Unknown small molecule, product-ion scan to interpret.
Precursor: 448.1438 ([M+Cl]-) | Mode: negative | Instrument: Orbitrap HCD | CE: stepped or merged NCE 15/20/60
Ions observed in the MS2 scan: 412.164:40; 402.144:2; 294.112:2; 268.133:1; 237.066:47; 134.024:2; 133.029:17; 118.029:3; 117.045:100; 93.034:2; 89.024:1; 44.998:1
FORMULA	C25H23N3O3
SMILES	c1cc(C#N)ccc1NC(=O)c1ccccc1OCC(=O)Nc1c(C)cccc1CC
